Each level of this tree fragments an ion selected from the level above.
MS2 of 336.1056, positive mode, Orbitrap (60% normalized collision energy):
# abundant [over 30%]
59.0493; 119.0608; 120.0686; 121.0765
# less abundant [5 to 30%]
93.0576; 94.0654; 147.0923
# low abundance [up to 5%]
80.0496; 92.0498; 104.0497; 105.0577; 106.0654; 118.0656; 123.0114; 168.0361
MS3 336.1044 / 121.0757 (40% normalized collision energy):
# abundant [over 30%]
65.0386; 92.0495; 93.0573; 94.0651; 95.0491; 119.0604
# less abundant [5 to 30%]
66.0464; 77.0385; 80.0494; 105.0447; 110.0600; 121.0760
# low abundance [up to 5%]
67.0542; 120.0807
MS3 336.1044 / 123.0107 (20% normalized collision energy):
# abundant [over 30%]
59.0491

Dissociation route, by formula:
C12H22N3O4S2+, minus C9H15N3OS gives C3H7O3S+
{"adduct": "[M+H]+", "formula": "C12H21N3O4S2", "smiles": "CN=S(=O)(c1ccc(NS(=O)(=O)CCOC)cc1)N(C)C"}
